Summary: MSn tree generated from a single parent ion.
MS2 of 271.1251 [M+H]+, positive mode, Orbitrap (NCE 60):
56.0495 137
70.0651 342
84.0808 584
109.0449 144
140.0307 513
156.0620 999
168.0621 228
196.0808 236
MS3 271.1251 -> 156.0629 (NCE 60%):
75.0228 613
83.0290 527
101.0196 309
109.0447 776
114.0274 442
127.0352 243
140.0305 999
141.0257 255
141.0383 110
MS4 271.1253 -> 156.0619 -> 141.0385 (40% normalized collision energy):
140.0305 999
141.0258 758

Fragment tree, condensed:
C13H17F2N2O2+ -(C5H9NO2)-> C8H8F2N+ -(CH3)-> C7H5F2N+
Determine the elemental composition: C13H16F2N2O2. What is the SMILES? C1CN(c2cc(F)ccc2F)CCN1C(C)C(=O)O.
